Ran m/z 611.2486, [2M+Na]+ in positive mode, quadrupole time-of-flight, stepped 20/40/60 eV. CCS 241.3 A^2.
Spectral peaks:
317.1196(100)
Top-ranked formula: C14H16F2N4O
Equivalents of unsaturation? 8
